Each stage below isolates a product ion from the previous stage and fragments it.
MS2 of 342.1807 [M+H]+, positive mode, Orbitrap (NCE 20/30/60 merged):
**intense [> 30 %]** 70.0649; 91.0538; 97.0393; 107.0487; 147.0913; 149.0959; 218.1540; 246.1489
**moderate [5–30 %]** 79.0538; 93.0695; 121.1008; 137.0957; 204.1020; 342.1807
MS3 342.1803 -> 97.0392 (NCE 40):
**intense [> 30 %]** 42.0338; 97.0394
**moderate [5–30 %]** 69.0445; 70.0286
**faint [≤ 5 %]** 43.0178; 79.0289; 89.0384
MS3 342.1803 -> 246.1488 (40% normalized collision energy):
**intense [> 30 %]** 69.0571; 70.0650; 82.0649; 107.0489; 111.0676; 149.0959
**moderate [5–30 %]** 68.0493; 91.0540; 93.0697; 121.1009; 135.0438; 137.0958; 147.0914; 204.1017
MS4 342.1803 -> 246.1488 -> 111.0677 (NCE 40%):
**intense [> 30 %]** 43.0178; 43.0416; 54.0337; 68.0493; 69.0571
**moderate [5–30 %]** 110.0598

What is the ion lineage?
C19H24N3O3+ -(C15H19NO2)-> C4H5N2O+
C19H24N3O3+ -(C4H4N2O)-> C15H20NO2+ -(C9H11O)-> C6H9NO+
Question: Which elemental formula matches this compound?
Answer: C19H23N3O3
Question: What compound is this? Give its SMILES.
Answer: CC(C)c1ccc(OCC(=O)N2CCC(Oc3ncccn3)C2)cc1
